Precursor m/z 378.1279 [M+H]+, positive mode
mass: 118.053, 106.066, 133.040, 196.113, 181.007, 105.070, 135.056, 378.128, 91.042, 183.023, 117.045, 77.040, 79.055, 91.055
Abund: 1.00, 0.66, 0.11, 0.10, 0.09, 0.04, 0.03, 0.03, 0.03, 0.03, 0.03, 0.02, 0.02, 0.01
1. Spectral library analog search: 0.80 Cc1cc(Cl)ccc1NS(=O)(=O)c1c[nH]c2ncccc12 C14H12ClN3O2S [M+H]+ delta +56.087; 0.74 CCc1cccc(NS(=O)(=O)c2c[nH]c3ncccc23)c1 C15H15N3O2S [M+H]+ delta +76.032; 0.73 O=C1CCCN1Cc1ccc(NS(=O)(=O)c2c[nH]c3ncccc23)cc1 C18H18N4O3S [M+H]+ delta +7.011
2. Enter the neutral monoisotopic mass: 377.1198
3. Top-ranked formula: C21H19N3O2S
4. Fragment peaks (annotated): 196.113 C14H14N+, 181.007 C7H5N2O2S+, 118.053 C7H6N2+, 106.066 C7H8N+, 105.070 C8H9+, 91.042 C6H5N+
5. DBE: 14
6. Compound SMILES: O=S(=O)(c1c[nH]c2ncccc12)N(CCc1ccccc1)c1ccccc1
7. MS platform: Bruker timsTOF Pro 2
8. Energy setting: 40 eV
9. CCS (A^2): 187.1
